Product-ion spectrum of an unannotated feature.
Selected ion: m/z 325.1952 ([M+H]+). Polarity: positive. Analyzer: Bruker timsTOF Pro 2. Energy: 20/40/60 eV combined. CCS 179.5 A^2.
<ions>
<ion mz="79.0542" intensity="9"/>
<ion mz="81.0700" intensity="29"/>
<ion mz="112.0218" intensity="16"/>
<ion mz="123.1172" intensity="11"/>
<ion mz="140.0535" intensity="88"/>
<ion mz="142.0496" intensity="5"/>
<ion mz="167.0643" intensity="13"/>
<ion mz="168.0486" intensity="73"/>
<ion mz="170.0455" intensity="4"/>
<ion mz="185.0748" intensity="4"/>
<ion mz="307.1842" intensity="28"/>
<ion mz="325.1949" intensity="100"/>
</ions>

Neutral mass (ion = [M+H]+): 325.1952 - 1.0073 = 324.1879 Da.
At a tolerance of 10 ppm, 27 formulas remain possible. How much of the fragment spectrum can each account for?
C12H23F3N6O -1.9 ppm, 54%
C17H28N2O2S +2.4 ppm, 97%
C10H25FN8OS +7.1 ppm, 66%
C12H26F2N6S -8.8 ppm, 56%
C15H27F3N2S +9.9 ppm, 56%
Formula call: C17H28N2O2S | +2.4 ppm | RDBE 5
Product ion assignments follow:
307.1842 C17H27N2OS+, loss of water (H2O)
168.0486 C8H10NOS+, loss of C9H19NO
140.0535 C7H10NS+, loss of C10H19NO2
112.0218 C5H6NS+, loss of C12H23NO2
81.0700 C6H9+, loss of C11H20N2O2S
Suggested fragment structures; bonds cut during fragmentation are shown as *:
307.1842 *CC1(C(NC(=O)CCCc2nc(C)cs2)C(C)C)CCC1
168.0486 *C(=O)CCCc1nc(C)cs1
140.0535 *CCCc1nc(C)cs1
112.0218 *Cc1nc(C)cs1
We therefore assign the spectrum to Cc1csc(CCCC(=O)NC(C(C)C)C2(CO)CCC2)n1, a compound of formula C17H28N2O2S.
